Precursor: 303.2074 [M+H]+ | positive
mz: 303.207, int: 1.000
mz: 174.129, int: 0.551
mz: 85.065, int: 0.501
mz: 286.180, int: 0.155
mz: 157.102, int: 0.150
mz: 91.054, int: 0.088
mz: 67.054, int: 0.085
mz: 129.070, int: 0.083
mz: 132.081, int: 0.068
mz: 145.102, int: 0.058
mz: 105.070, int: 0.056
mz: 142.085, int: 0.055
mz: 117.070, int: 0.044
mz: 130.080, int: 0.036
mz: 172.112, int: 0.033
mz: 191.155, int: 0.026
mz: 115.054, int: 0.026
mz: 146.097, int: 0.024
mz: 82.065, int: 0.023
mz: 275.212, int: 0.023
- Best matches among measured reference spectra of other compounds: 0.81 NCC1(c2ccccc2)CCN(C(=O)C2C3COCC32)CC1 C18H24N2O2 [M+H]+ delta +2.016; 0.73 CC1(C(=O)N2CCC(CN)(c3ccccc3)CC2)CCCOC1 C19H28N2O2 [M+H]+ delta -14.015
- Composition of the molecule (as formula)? C18H26N2O2
- MS2 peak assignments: 286.180 C18H24NO2+; 174.129 C12H16N+; 157.102 C12H13+; 91.054 C7H7+; 85.065 C5H9O+
- Substructures: amide, primary amine, benzene ring, piperidine
- Enter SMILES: NCC1(c2ccccc2)CCN(C(=O)C2CCCCO2)CC1
- MS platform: Bruker timsTOF Pro 2
- Collision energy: stepped 20/40/60 eV
- CCS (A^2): 174.3
